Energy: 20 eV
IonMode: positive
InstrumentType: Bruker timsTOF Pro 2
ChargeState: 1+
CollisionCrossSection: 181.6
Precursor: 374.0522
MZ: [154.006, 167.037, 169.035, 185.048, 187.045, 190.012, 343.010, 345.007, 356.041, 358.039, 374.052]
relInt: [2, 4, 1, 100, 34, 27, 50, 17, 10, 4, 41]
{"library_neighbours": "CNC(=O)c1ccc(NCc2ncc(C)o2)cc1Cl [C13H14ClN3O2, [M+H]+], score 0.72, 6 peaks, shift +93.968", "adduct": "[M+H]+", "candidate_formulas": "C10H14ClF6N3OS (-0.3 ppm), C14H12FNO10 (+1.1 ppm), C15H11ClF3N3O3 (+2.2 ppm), C10H17ClF4NO5P (-5.3 ppm); 160 CHNOPSFCl formulas within 10 ppm", "formula": "C15H11ClF3N3O3", "fragments": "356.041 C15H10ClF3N3O2+, 343.010 C14H7ClF3N2O3+, 190.012 C7H3F3NO2+, 167.037 C8H8ClN2+", "neutral_losses": "H2O (water) to 356.041; CH5N (methylamine) to 343.010", "smiles": "c1cc(C(=O)Nc2ccc(Cl)c(C(=O)NC)c2)c(=O)[nH]c1C(F)(F)F"}
